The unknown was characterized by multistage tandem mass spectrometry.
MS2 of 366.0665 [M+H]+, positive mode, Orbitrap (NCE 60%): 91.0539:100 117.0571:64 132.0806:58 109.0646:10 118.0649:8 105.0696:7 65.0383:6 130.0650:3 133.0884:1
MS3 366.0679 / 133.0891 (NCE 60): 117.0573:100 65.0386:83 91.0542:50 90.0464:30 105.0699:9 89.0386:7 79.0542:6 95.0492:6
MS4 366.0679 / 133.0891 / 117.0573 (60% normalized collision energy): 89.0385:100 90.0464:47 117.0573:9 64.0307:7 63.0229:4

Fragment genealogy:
C16H17ClN3O3S+, minus C7H6ClN2O3S gives C9H11N+, minus CH4 gives C8H7N+
{"formula": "C16H16ClN3O3S", "class": "Benzenesulfonamides", "smiles": "CC1Cc2ccccc2N1NC(=O)c1ccc(Cl)c(S(N)(=O)=O)c1", "name": "Indapamide"}
